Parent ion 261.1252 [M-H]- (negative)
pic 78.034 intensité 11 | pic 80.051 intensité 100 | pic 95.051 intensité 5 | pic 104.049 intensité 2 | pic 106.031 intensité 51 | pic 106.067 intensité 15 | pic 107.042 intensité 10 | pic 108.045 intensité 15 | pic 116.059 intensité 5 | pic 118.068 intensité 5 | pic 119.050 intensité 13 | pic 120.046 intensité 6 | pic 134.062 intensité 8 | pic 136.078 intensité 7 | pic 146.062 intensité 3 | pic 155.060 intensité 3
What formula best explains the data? C14H18N2O3. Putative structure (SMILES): Cn1cccc1C(=O)N1CCC2(CC1)CC2C(=O)O. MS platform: Bruker timsTOF Pro 2. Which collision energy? 60 eV. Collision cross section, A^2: 169.1.
